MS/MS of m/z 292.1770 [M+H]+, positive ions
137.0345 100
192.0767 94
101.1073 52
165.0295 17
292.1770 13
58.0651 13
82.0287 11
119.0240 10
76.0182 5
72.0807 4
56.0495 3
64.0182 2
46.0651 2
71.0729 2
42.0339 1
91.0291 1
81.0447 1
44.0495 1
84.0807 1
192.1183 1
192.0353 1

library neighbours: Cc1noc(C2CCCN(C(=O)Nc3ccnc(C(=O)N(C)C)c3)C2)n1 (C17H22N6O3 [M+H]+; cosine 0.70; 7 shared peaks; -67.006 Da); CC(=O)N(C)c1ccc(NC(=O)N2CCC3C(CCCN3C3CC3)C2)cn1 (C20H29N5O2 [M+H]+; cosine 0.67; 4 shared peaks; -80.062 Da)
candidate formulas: C14H21N5O2 (+0.7 ppm), C14H29NOS2 (+2.3 ppm), C11H22FN5O3 (-3.2 ppm), C12H26N3O3P (-5.0 ppm); 5 CHNOPSFCl formulas within 5 ppm
formula: C14H21N5O2
fragments: 192.0767 C9H10N3O2+, 119.0240 C6H3N2O+, 101.1073 C5H13N2+, 82.0287 C4H4NO+, 58.0651 C3H8N+
smiles: CN(C)C(=O)c1cc(NC(=O)N2CC(N(C)C)C2)ccn1
instrument: Orbitrap ID-X, MSn scans merged into one pseudo-MS2
collision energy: merged NCE 15/20/40/60
